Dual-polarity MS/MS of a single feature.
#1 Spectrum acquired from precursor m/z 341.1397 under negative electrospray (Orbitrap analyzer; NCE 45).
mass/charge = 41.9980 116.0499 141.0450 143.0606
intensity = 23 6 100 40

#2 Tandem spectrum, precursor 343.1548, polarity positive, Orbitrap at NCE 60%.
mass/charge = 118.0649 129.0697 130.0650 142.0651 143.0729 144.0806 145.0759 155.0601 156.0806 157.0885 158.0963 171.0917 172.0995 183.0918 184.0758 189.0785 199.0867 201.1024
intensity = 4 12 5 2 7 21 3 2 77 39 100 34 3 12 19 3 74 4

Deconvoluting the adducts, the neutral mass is 342.1470 from 341.1397 as [M-H]-, 342.1475 from 343.1548 as [M+H]+.
- Give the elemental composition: C21H18N4O
- Exercise: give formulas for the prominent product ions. from the [M-H]- precursor, 143.0606 C9H7N2-, 141.0450 C9H5N2-, 116.0499 C8H6N-, 41.9980 CNO-
- Top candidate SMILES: Cc1ccc2nc(C)c(C(=O)NN=Cc3c[nH]c4ccccc34)cc2c1
